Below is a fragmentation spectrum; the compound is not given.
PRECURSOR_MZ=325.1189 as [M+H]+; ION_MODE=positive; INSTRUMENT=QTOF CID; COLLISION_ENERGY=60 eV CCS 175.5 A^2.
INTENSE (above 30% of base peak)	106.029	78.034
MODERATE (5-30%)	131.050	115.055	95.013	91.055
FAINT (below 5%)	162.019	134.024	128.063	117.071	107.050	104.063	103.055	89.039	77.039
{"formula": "C18H16N2O4", "smiles": "COc1cccc(C2(NC(=O)c3ncoc3-c3ccco3)CC2)c1"}
